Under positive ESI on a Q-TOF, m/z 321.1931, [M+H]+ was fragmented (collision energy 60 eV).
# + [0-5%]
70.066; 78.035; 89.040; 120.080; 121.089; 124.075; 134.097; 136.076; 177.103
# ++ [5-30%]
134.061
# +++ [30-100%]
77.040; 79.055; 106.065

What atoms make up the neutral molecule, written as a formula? C16H24N4O3
Annotated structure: Cc1ccc(C(=O)N2CCOC(CN(C)CC(N)=O)C2)c(C)n1
